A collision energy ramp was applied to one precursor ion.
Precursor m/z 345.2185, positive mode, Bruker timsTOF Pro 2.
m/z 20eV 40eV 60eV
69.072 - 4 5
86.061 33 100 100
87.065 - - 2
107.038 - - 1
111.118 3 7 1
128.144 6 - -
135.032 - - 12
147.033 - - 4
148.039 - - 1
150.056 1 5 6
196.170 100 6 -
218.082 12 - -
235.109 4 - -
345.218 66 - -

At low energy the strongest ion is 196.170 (C12H22NO+), but at high energy 86.061 (C4H8NO+) outgrows it.
{"adduct": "[M+H]+", "fragments": "218.082 C12H12NO3+, 196.170 C12H22NO+, 135.032 C7H5NO2+, 86.061 C4H8NO+", "formula": "C20H28N2O3", "smiles": "N(C(=O)CCCOc1ccc(C#N)cc1OC)C1CCCC(C)C1C"}
